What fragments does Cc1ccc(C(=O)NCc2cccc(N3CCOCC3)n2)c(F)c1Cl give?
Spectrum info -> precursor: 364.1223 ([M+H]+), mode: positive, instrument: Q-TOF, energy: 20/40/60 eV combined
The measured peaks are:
92.0501	2
93.0578	2
106.0657	5
107.0298	4
120.0687	5
132.0689	3
133.0766	8
143.0064	17
147.0926	3
171.0015	58
177.1029	29
364.1232	100
